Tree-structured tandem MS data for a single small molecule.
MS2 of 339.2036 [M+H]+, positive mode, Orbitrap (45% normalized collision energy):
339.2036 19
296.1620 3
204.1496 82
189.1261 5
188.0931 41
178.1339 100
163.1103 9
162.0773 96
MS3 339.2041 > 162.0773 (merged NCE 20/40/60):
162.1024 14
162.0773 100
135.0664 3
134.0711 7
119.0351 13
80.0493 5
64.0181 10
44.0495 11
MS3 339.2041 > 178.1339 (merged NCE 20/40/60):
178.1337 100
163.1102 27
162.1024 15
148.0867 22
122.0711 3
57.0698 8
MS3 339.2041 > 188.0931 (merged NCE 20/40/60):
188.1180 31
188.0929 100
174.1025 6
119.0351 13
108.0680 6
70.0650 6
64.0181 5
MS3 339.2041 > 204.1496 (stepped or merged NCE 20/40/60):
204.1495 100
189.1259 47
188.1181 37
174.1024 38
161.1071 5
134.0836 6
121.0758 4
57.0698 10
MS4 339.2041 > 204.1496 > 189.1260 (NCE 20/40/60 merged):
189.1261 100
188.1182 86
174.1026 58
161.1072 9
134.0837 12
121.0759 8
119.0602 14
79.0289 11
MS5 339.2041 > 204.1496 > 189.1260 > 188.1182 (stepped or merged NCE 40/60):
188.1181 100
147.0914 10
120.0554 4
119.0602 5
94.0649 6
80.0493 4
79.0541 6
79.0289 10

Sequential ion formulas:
C17H23N8+ -(C10H15N3)-> C7H8N5+
C17H23N8+ -(C7H7N5)-> C10H16N3+
C17H23N8+ -(C8H13N3)-> C9H10N5+
C17H23N8+ -(C5H5N5)-> C12H18N3+ -(CH3)-> C11H15N3+ -(H)-> C11H14N3+
- What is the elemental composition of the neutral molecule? C17H22N8
- SMILES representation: CC(C)(C)c1ccc(N2CCN(c3ncnc4[nH]ncc34)CC2)nn1
